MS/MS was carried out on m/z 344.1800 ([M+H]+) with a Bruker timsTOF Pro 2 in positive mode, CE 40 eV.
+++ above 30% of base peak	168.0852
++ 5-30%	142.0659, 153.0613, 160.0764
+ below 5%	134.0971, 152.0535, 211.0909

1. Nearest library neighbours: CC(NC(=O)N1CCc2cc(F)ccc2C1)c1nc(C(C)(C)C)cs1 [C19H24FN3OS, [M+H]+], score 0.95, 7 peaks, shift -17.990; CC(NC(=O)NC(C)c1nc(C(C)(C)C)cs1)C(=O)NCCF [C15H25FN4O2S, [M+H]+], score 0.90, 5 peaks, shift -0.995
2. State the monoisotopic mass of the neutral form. 343.1718
3. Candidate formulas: C19H25N3OS (+2.6 ppm), C24H22FN (-2.6 ppm), C17H27FNO3P (+4.3 ppm), C14H25F4N3S (+6.4 ppm), C21H26ClNO (+7.1 ppm); 42 CHNOPSFCl formulas within 10 ppm
4. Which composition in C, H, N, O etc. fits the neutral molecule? C19H25N3OS
5. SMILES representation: CC(NC(=O)N1CCc2ccccc2C1)c1nc(C(C)(C)C)cs1
6. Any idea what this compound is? N-[1-(4-tert-butyl-1,3-thiazol-2-yl)ethyl]-1,2,3,4-tetrahydroisoquinoline-2-carboxamide
